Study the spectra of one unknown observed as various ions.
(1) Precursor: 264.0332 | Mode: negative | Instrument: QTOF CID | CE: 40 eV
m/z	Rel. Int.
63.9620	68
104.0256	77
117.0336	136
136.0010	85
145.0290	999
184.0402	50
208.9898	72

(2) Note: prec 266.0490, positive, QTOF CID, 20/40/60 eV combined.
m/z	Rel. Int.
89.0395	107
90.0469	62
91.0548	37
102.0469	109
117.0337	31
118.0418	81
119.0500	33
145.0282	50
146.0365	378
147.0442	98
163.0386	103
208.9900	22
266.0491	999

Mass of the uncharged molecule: 265.0405 from 264.0332 as [M-H]-; 265.0417 from 266.0490 as [M+H]+.
Write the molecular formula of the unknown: C12H11NO4S
What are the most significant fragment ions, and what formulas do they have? from the [M-H]- precursor, 208.9898 C9H5O4S-; 145.0290 C9H5O2-; 117.0336 C8H5O-; 63.9620 O2S-
Identify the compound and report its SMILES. C=CCNS(=O)(=O)c1ccc2oc(=O)ccc2c1
